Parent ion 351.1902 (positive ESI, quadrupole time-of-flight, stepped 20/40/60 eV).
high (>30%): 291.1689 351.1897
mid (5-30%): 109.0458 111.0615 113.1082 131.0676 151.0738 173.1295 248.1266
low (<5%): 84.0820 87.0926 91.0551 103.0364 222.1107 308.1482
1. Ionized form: [M+H]+
2. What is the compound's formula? C16H25F3N2O3
3. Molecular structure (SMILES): CC(CC(=O)O)N1CCN(C(=O)C2CCCC(C(F)(F)F)C2)CC1
4. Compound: 3-{4-[3-(trifluoromethyl)cyclohexanecarbonyl]piperazin-1-yl}butanoic acid
